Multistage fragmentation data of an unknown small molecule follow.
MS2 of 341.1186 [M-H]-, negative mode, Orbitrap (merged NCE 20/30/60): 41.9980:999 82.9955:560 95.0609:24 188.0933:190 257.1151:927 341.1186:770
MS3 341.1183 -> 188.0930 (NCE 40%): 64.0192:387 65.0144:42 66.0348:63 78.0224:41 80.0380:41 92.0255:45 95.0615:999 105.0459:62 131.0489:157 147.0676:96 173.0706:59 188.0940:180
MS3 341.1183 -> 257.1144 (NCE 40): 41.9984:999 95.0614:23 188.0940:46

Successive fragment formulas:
C16H17N6OS- -(C7H7NOS)-> C9H10N5-
C16H17N6OS- -(C4H4S)-> C12H13N6O-
{"formula": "C16H18N6OS", "smiles": "Cc1cc(C)n(-c2ccc(NCCNC(=O)c3cccs3)nn2)n1"}
